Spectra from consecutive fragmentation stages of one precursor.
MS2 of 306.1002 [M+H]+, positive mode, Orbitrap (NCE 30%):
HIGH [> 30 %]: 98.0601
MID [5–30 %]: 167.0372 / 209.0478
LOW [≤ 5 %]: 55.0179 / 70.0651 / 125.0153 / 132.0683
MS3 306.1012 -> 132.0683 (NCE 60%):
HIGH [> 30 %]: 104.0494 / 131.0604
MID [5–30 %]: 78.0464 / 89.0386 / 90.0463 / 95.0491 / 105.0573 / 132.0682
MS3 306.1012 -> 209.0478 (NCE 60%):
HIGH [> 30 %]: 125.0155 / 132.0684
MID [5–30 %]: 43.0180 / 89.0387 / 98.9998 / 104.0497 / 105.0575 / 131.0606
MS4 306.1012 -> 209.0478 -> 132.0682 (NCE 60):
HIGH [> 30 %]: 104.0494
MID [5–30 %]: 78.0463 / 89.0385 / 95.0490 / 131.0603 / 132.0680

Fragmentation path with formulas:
C15H17ClN3O2+ -(C7H9ClNO2)-> C8H8N2+
C15H17ClN3O2+ -(C5H7NO)-> C10H10ClN2O+ -(C2H2ClO)-> C8H8N2+
1. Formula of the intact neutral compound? C15H16ClN3O2
2. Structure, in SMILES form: O=C1CCCC(Cc2nc(Cc3cccc(Cl)c3)no2)N1
